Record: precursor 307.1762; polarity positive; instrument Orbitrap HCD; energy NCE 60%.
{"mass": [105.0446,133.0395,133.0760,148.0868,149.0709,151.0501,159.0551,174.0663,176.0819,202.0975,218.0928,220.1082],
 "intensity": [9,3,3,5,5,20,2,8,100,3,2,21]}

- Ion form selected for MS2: [M+H]+
- Elemental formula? C15H22N4O3
- Can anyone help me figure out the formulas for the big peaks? 220.1082 C11H14N3O2+, 176.0819 C9H10N3O+, 105.0446 C6H5N2+
- SMILES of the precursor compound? Cc1nc(N2CCOCC2)ccc1NC(=O)N1CC(CO)C1
